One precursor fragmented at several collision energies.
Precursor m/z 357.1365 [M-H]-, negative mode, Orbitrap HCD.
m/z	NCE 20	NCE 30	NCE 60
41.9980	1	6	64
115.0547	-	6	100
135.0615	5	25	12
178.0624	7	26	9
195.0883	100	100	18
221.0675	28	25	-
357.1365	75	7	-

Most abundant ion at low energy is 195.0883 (C8H11N4O2-); at high energy it is 115.0547 (C9H7-).
- Can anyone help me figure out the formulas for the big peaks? 221.0675 C9H9N4O3-; 195.0883 C8H11N4O2-; 178.0624 C8H8N3O2-; 135.0615 C9H8F-; 115.0547 C9H7-; 41.9980 CNO-
- Proposed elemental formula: C18H19FN4O3
- 2D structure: O=C(CC=Cc1ccccc1F)NC1CCN(c2cc(=O)[nH]c(=O)[nH]2)C1
